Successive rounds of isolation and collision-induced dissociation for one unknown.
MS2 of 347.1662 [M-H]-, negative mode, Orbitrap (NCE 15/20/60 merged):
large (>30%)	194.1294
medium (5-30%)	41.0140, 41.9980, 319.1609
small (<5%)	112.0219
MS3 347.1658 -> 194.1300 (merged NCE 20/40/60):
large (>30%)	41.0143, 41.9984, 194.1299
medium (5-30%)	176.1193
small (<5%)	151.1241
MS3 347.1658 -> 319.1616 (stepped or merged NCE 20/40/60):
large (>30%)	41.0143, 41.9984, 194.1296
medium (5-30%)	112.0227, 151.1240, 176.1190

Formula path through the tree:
C16H23N6OS- -(N2)-> C16H23N4OS-
Formula: C16H24N6OS
Smiles: Cc1csc(CCNC(=O)CC2(Cn3cnnn3)CCCCC2)n1
